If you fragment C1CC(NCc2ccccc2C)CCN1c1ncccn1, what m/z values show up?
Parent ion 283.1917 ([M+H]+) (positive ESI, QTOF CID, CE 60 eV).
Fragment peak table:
    77.0393 0.525 C6H5+
    79.0297 0.267 C4H3N2+
    79.0549 0.350 C6H7+
    103.0547 0.396 C8H7+
    105.0707 1.000 C8H9+
    108.0565 0.434 C5H6N3+
    122.0724 0.041 C6H8N3+
    134.0720 0.235 C7H8N3+
Collision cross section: 167.8
